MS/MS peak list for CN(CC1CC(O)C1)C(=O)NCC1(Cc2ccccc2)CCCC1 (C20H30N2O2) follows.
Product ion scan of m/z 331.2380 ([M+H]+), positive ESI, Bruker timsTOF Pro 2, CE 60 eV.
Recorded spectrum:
91.0549	100
98.0972	15
105.0707	5
116.1080	5
83.0734	4
79.0547	4
117.0708	3
82.0656	2
67.0550	2
115.0549	2
